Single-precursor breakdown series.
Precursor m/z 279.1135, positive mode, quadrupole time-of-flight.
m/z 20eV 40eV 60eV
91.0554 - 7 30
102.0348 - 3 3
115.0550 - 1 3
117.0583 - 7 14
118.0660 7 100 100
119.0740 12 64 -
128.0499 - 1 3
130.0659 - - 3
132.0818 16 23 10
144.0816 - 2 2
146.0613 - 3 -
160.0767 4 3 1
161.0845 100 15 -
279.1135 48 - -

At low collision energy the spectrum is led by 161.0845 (C10H11NO+); at high energy, 118.0660 (C8H8N+) takes over.
Adduct: [M+H]+
Fragments: 161.0845 C10H11NO+, 132.0818 C9H10N+, 119.0740 C8H9N+, 118.0660 C8H8N+, 117.0583 C8H7N+, 91.0554 C7H7+
Formula: C17H14N2O2
Smiles: c1ccc2c(c1)CCN2C(=O)COc1ccc(C#N)cc1
